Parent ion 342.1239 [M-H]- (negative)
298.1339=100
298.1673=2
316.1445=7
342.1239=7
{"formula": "C21H17N3O2", "precursor_ion": "C21H16N3O2-", "neutral_losses": "CO2 (carbon dioxide) to 298.1339", "smiles": "Cc1ccc(-c2cc(C(=O)O)c3c(-c4ccc(C)cc4)[nH]nc3n2)cc1", "instrument": "Orbitrap ID-X", "collision_energy": "NCE 15%"}
